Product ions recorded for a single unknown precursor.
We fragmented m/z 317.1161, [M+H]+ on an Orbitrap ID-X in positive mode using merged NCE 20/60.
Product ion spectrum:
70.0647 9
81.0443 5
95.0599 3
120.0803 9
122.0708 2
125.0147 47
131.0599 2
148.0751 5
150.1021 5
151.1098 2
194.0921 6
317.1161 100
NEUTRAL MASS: 316.1091
PRECURSOR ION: C16H18ClN4O+
FRAGMENTS: 150.1021 C8H12N3+; 125.0147 C7H6Cl+; 81.0443 C4H5N2+; 70.0647 C4H8N+
DIAGNOSTIC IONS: 125.0147 = chlorobenzyl, 70.0647 = pyrrolinium (proline/pyrrolidine immonium)
FORMULA: C16H17ClN4O
RDBE: 10
GROUPS: amide, aniline nitrogen, benzene ring, pyrrolidine, aryl chloride
SMILES: O=C(NCc1ccccc1Cl)c1ccc(N2CCCC2)nn1
